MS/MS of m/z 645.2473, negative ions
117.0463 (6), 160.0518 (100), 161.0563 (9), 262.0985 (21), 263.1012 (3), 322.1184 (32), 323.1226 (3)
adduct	[2M-H]-
formula	C18H17N3O3
smiles	Cc1ccccc1C(CC(=O)O)NC(=O)c1ccc2[nH]ncc2c1
instrument	Bruker timsTOF Pro 2
collision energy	60 eV
ccs	246.9
